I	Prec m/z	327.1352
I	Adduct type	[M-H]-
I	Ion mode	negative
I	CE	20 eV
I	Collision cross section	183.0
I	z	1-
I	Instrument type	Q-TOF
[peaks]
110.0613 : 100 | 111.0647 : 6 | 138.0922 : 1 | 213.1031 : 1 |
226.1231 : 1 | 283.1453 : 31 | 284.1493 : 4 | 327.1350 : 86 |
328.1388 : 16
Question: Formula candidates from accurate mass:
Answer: C18H20N2O4 (+0.5 ppm), C13H29ClN2OS2 (+4.6 ppm), C10H25ClN6O2S (-7.2 ppm), C18H20F4O (-7.8 ppm), C14H26ClFO5 (-8.5 ppm); 52 CHNOPSFCl formulas within 10 ppm
Question: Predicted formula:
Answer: C18H20N2O4
Question: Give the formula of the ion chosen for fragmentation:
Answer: C18H19N2O4-
Question: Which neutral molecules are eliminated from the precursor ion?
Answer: CO2 (carbon dioxide) to 283.1453
Question: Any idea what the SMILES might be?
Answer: C1CC(C(=O)O)N(C(=O)c2cc(C(C)C)on2)C1c1ccccc1
